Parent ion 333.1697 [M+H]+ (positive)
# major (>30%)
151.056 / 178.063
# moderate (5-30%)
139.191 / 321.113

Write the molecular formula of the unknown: C20H20N4O
Precursor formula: C20H21N4O+
In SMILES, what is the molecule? CN1CCN(c2oc(Cc3cccc4ccccc34)nc2C#N)CC1
Which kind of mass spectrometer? Bruker timsTOF Pro 2
Which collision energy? 60 eV
